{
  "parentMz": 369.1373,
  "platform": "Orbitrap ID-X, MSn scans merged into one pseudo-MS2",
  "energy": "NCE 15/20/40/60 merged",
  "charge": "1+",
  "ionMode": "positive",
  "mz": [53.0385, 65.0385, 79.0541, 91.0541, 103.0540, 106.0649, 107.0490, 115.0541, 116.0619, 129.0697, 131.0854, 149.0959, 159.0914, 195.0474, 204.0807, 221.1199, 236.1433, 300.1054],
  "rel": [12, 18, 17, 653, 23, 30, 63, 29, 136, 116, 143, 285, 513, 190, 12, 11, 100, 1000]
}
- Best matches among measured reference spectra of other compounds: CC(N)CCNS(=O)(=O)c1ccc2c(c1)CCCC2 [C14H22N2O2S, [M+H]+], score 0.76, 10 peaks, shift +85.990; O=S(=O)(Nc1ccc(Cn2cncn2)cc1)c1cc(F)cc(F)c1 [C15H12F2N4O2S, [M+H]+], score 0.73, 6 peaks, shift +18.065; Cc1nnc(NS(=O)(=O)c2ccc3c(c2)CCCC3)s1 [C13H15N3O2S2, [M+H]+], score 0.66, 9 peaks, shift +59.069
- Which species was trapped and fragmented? [M+H]+
- MolecularFormula: C19H20N4O2S
- Neutral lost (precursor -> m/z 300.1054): C2H3N3
- Are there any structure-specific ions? 91.0541 = benzyl/tropylium
- Can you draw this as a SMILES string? O=S(=O)(Nc1ccc(Cn2cncn2)cc1)c1ccc2c(c1)CCCC2
- Annotated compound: N-{4-[(1H-1,2,4-TRIAZOL-1-YL)METHYL]PHENYL}-5,6,7,8-TETRAHYDRONAPHTHALENE-2-SULFONAMIDE
